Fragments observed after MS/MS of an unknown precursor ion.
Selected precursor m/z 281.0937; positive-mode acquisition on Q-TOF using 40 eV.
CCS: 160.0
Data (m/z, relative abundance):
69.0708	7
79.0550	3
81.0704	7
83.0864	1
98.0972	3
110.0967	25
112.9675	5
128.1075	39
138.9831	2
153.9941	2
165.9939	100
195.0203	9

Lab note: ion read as [M+H]+, so M = 281.0937 - 1.0073 = 280.0864 Da.
35 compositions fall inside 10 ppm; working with C11H15F3N2OS (+2.5 ppm; RDBE 4).
Assign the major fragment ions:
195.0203 C6H6F3N2S+, loss of C5H10O
165.9939 C5H3F3NS+, loss of C6H13NO
128.1075 C7H14NO+, loss of C4H2F3NS
110.0967 C7H12N+, loss of C4H4F3NOS
69.0708 C5H9+, loss of C6H7F3N2OS
Fragment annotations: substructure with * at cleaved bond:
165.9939 *Cc1ncc(C(F)(F)F)s1
128.1075 *CN1CC(C(C)(C)O)C1
110.0967 *CN1CC(C(*)(C)C)C1
Confirmed: CC(C)(O)C1CN(Cc2ncc(C(F)(F)F)s2)C1 (C11H15F3N2OS).
